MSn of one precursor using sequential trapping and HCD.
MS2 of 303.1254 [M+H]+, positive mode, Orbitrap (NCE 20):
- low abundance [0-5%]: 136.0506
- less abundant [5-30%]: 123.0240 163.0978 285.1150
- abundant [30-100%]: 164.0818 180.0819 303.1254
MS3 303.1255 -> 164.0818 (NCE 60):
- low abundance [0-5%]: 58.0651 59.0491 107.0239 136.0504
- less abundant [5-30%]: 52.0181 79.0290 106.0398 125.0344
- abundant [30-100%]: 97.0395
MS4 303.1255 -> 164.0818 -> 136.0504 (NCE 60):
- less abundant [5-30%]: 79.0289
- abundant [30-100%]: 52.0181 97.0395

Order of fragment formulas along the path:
C15H16FN4O2+ -(C7H6FNO)-> C8H10N3O+ -(C2H4)-> C6H6N3O+
1. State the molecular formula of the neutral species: C15H15FN4O2
2. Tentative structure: O=C(NCCCNC(=O)c1ccccc1F)c1cnccn1
